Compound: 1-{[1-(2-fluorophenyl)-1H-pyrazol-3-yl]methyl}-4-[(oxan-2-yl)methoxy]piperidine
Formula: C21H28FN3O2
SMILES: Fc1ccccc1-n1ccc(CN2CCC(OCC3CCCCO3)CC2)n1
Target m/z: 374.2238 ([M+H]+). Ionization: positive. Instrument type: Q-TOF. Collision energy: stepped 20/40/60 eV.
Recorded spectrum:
175.068 / 100; 374.225 / 82; 258.141 / 19; 135.049 / 10; 148.057 / 7; 128.050 / 3; 122.041 / 3; 134.041 / 3
